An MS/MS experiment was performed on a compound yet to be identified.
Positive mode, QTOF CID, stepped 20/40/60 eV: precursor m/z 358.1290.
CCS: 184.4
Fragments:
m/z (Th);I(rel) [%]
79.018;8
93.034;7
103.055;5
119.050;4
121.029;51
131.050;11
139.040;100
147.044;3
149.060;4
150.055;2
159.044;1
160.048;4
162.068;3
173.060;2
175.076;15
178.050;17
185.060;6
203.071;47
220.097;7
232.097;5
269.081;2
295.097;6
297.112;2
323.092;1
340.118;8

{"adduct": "[M+H]+", "formula": "C19H19NO6", "smiles": "Cc1oc(CNC(=O)C2CC2c2ccc3c(c2)OCCO3)cc1C(=O)O"}
